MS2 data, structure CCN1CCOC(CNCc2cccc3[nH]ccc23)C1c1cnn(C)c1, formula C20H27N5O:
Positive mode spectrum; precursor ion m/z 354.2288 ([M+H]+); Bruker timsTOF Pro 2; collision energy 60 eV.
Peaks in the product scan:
130.066: 999 (C9H8N+),
128.050: 21 (C9H6N+),
125.072: 66 (C6H9N2O+),
103.055: 62,
77.040: 45 (C6H5+)
